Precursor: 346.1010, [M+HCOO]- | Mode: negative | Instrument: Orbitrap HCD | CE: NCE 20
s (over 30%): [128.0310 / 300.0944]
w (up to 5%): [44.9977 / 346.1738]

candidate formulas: C16H13F2N3O (+0.4 ppm), C11H11N9O2 (-2.6 ppm), C13H14F3N3O2 (-3.4 ppm), C13H20ClN3OS (+4.1 ppm); 20 CHNOPSFCl formulas within 5 ppm
formula: C16H13F2N3O
precursor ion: C17H14F2N3O3-
rdbe: 11
smiles: Cn1cc(NC(=O)Nc2ccc(F)c(F)c2)c2ccccc21
